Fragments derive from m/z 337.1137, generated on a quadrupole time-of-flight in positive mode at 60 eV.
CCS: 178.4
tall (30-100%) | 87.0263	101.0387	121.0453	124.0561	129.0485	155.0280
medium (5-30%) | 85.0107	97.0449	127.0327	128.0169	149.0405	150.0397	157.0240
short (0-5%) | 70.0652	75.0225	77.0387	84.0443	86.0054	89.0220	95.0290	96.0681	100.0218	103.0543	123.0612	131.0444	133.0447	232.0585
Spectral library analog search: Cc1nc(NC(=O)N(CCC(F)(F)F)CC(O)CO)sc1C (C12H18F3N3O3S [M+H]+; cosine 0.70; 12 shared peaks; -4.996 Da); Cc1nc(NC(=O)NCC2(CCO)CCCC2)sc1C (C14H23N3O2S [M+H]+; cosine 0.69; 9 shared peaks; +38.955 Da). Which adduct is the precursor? [M+H]+. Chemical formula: C15H17FN4O2S. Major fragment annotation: 149.0405 C9H6FO+; 129.0485 C5H9N2S+; 127.0327 C5H7N2S+; 124.0561 C7H7FN+; 121.0453 C8H6F+; 101.0387 C8H5+; 100.0218 C4H6NS+; 97.0449 C6H6F+. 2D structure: Cc1nc(NC(=O)CC(NC(N)=O)c2ccccc2F)sc1C.
